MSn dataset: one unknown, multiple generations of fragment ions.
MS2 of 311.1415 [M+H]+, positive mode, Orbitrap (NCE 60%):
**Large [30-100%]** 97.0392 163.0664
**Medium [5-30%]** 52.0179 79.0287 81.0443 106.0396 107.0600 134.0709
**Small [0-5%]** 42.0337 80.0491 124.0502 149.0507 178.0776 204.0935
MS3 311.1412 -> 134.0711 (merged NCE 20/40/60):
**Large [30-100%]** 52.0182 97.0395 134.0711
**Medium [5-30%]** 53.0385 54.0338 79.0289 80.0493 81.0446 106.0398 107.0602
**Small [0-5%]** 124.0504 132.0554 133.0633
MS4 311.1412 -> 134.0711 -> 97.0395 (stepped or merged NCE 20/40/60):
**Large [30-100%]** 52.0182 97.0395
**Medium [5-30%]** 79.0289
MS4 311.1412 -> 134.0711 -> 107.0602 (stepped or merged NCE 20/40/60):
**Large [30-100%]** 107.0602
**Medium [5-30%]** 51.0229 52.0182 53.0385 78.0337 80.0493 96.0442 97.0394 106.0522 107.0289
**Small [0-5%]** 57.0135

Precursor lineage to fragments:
C16H16FN6+ -(C9H8FN3)-> C7H8N3+ -(CHN)-> C6H7N2+
1. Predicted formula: C16H15FN6
2. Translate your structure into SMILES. CN(c1ncnc2ccc(F)cc12)C1CN(c2cnccn2)C1
